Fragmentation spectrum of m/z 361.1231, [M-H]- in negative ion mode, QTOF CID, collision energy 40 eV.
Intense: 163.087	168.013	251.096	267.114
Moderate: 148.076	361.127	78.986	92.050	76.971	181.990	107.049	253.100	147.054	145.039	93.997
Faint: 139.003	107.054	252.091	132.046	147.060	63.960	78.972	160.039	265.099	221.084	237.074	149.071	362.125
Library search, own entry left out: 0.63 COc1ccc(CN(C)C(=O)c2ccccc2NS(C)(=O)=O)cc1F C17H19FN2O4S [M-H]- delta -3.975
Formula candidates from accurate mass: C26H18O2 (-0.8 ppm), C18H22N2O4S (+1.0 ppm), C12H28Cl2N4O2S (-1.7 ppm), C21H24ClFS (+9.0 ppm), C11H14F4N10 (-9.7 ppm); 102 CHNOPSFCl formulas within 10 ppm
Chemical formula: C18H22N2O4S
Peak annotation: 251.096 C16H13NO2-; 168.013 C7H6NO2S-; 163.087 C9H11N2O-
Structure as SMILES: COc1ccc(C)cc1CN(C)C(=O)c1ccccc1NS(C)(=O)=O
